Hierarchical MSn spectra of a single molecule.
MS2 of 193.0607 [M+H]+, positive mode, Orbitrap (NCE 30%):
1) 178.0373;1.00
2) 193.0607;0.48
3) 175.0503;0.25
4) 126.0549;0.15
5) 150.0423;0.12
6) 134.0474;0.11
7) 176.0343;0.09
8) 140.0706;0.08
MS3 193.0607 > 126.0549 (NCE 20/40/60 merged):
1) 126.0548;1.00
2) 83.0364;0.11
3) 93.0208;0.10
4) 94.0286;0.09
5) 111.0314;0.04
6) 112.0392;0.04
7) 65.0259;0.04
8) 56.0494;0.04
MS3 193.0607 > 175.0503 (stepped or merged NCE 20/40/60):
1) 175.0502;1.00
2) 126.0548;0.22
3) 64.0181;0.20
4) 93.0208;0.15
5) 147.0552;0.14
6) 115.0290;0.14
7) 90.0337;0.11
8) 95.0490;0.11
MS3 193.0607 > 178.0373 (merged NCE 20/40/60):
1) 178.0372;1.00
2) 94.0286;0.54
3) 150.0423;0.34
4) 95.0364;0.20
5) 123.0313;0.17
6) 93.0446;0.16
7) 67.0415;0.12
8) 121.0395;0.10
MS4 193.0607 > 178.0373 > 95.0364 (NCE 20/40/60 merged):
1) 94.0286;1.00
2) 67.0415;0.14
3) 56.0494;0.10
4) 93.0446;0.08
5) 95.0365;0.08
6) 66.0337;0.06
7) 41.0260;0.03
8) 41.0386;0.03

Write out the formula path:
C9H9N2O3+ -(H2O)-> C9H7N2O2+
C9H9N2O3+ -(CH3)-> C8H6N2O3+
{"formula": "C9H8N2O3", "smiles": "COc1cccc2c(C(=O)O)cnn12"}
